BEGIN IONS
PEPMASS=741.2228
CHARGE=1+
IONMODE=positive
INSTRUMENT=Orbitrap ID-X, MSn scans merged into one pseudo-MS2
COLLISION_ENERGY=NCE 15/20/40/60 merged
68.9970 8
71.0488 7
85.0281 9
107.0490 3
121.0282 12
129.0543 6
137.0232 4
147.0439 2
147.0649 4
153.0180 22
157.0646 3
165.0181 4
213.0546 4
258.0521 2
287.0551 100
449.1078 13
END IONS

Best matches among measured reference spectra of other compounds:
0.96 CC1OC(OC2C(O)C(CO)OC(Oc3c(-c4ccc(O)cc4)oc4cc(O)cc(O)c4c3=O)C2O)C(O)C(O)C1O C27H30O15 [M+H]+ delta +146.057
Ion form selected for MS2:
[M+H]+
Formula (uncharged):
C33H40O19
Present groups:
phenol, alcohol, glycoside, benzene ring
Give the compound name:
Clitorin
Structural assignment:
CC1OC(OCC2OC(Oc3c(-c4ccc(O)cc4)oc4cc(O)cc(O)c4c3=O)C(OC3OC(C)C(O)C(O)C3O)C(O)C2O)C(O)C(O)C1O
It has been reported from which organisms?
Lysimachia nummularia, Lysimachia fortunei and others
